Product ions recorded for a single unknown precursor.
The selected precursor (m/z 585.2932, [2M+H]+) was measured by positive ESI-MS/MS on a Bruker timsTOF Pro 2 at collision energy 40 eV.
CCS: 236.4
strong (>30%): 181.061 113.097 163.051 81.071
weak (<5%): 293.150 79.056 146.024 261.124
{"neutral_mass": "292.1423", "formula": "C15H20N2O4", "rdbe": "7", "smiles": "COC1CCCCC1OC(=O)c1cccc(NC(N)=O)c1"}
